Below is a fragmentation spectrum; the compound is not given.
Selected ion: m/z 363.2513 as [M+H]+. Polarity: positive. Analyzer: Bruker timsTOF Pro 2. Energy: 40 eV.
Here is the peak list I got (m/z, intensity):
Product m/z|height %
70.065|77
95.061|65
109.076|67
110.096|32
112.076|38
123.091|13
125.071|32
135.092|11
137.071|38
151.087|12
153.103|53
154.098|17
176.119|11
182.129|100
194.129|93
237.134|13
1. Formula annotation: C18H30N6O2
2. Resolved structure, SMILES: CN1CCOC(CNC(=O)NCC2CCN2C2CC2)C1c1cnn(C)c1
